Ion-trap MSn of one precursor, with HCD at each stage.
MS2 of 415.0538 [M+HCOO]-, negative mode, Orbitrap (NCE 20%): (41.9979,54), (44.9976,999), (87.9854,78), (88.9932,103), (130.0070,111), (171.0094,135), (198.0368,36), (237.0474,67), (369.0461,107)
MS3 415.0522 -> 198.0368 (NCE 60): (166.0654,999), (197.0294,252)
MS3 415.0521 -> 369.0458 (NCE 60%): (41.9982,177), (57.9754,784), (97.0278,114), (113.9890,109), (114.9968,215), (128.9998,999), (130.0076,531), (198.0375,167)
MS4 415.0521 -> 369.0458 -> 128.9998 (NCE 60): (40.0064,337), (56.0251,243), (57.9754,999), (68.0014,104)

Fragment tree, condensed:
C18H15N4O4S2- -(CH2O2)-> C17H13N4O2S2- -(C14H10NOS)-> C3H3N3OS-
{"formula": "C17H14N4O2S2", "smiles": "NC(=O)CSc1nnc(CN2c3ccccc3Sc3ccccc32)o1"}
